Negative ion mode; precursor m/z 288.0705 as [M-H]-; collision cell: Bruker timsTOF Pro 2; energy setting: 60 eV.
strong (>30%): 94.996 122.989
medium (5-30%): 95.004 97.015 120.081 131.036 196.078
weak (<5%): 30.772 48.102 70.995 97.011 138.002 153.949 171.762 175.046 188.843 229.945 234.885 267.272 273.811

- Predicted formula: C15H15NO3S
- What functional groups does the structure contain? carboxylic acid, amide, benzene ring, thiophene
- What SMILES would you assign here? c1(C)cc(C)c(C(=O)O)cc1NC(=O)Cc1ccsc1
- Which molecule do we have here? 2,4-dimethyl-5-[2-(thiophen-3-yl)acetamido]benzoic acid
